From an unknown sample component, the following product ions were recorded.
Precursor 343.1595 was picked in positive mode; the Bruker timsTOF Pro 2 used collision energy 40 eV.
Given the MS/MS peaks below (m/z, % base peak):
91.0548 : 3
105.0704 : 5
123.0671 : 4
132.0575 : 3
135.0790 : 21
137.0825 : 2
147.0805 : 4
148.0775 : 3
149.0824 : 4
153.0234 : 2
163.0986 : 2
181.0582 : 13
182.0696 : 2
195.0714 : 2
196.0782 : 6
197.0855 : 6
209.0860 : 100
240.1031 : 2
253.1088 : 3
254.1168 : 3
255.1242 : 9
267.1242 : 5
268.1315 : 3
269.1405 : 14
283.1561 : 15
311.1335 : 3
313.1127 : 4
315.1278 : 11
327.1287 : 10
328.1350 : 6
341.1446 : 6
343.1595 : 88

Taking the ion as [M+H]+, the neutral mass is 343.1595 - 1.0073 = 342.1522 Da.
Note: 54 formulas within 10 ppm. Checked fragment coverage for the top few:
C18H22N4OS +2.3 ppm, 94%
C15H20F2N4O3 +5.5 ppm, 85%
C11H19FN10S +6.8 ppm, 84%
The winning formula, C18H22N4OS, shows a +2.3 ppm deviation and RDBE 10.
Fragment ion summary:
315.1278 C16H19N4OS+, loss of ethylene (C2H4)
283.1561 C16H19N4O+, loss of C2H4S
269.1405 C15H17N4O+, loss of C3H6S
209.0860 C9H13N4S+, loss of C9H10O
135.0790 C9H11O+, loss of C9H12N4S
The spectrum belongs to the C18H22N4OS compound COc1cccc2c1CCN(c1cc(N3CCSCC3)ncn1)C2.
